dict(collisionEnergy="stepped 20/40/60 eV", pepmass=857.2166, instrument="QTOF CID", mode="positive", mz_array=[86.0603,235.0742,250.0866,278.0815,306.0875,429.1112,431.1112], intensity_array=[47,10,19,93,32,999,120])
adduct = [2M+H]+
formula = C21H20N2O6S
precursor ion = C42H41N4O12S2+
fragments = 429.1112 C21H21N2O6S+; 278.0815 C17H12NO3+; 86.0603 C4H8NO+
name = N-[4-methyl-3-(morpholine-4-sulfonyl)phenyl]-4-oxo-4H-chromene-2-carboxamide
smiles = c1cc(C)c(S(=O)(=O)N2CCOCC2)cc1NC(=O)c1cc(=O)c2ccccc2o1
